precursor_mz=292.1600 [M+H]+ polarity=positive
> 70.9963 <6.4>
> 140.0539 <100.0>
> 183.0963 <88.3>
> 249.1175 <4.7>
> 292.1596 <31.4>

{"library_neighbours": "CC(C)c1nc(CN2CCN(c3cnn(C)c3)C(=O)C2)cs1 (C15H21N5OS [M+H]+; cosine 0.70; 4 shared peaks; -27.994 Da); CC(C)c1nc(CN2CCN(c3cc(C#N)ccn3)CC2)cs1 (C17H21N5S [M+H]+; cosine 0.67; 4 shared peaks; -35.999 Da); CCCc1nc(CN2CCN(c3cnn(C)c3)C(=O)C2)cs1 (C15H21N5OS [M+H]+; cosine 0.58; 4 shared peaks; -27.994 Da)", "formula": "C14H21N5S", "fragments": "249.1175 C12H17N4S+; 183.0963 C9H15N2S+; 140.0539 C7H10NS+", "groups": "tertiary amine, thiazole", "smiles": "CC(C)c1nc(CN(C)Cc2nnc3n2CCC3)cs1", "instrument": "Bruker timsTOF Pro 2", "collision_energy": "stepped 20/40/60 eV", "ccs": "167.9"}
